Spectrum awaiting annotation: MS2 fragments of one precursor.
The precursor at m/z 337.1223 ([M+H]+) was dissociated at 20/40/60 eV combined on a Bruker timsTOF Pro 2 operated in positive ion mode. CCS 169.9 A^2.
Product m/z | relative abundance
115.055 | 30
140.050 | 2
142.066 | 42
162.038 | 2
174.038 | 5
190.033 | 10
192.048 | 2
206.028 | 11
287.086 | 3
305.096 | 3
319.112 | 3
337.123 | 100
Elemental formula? C16H20N2O4S
Identify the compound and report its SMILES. COC1CC(CO)N(S(=O)(=O)c2cccc3cc(C)cnc23)C1
